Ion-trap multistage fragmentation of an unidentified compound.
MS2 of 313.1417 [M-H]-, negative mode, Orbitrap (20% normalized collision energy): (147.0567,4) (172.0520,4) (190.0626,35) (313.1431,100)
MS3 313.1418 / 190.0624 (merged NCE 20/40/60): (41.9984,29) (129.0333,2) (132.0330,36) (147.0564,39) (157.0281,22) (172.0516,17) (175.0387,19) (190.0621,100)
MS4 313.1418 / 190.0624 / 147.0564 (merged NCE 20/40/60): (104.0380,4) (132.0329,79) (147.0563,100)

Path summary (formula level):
C15H17N6O2-, minus C6H9N3 gives C9H8N3O2-, minus CHNO gives C8H7N2O-
Q: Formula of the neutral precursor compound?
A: C15H18N6O2
Q: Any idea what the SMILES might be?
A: n1[nH]c(CNC(=O)c2ccc3[nH]c(=O)n(C)c3c2)nc1C(C)C
